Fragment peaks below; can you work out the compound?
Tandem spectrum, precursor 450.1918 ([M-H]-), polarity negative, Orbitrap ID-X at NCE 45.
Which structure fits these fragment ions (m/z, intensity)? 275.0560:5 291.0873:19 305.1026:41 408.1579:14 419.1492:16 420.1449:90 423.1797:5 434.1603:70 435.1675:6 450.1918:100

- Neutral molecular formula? C27H25N5O2
- Structure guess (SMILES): COc1ccc2c(Nc3cc(NC(=O)c4cccc(C(C)(C)C#N)c4)ccc3C)ncnc2c1
